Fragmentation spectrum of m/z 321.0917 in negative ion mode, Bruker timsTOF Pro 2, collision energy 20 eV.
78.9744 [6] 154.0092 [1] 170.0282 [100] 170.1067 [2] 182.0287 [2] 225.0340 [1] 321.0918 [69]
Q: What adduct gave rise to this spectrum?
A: [M-H]-
Q: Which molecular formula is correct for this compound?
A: C15H18N2O4S
Q: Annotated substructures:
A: amide; sulfonamide; benzene ring; furan
Q: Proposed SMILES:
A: Cc1cc(C(=O)NCCc2ccc(S(N)(=O)=O)cc2)c(C)o1
